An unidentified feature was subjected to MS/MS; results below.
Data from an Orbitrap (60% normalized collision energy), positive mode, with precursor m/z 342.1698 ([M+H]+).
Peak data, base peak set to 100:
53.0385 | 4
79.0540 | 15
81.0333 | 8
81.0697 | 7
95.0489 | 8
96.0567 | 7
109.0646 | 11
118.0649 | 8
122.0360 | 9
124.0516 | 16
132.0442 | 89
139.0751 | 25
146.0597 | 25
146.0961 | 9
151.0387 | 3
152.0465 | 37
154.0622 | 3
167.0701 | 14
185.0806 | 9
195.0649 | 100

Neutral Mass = 341.1627
Precursor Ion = C20H24NO4+
Fragments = 195.0649 C10H11O4+; 152.0465 C8H8O3+; 132.0442 C8H6NO+
Formula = C20H23NO4
Rdbe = 10
Groups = amide, methoxy, benzene ring
Smiles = COc1cc(C(=O)N2c3ccccc3CCC2C)cc(OC)c1OC
